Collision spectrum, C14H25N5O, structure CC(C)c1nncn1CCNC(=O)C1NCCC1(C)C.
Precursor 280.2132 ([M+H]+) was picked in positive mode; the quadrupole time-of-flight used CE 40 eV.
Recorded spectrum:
```
1) 72.045;3 = C3H6NO+
2) 82.066;5 = C5H8N+
3) 83.073;5 = C5H9N+
4) 96.081;4 = C6H10N+
5) 98.097;100 = C6H12N+
```
CCS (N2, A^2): 167.9
